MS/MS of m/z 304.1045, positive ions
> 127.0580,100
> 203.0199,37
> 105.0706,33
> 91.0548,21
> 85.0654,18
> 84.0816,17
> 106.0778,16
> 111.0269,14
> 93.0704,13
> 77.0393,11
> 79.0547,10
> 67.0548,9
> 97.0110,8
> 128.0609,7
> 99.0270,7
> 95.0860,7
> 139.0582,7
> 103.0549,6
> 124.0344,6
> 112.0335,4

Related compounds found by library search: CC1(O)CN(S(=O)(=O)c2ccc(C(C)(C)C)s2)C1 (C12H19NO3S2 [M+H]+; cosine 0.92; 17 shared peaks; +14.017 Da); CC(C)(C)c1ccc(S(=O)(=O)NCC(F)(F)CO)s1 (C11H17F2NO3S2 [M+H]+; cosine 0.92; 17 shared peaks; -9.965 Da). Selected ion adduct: [M+H]+. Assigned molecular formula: C13H21NO3S2. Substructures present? sulfonamide; thiophene. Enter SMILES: CC(C)(C)c1ccc(S(=O)(=O)NC2CCCOC2)s1. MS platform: Bruker timsTOF Pro 2. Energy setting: 40 eV.
